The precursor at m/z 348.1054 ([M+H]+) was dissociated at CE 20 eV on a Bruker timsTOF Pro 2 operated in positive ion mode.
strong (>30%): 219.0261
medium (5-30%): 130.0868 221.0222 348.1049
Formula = C13H21N3O4S2
Smiles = c1(CCNS(=O)(=O)N2CCCC(C(=O)O)C2)ncc(CC)s1
Name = 1-{[2-(5-ethyl-1,3-thiazol-2-yl)ethyl]sulfamoyl}piperidine-3-carboxylic acid
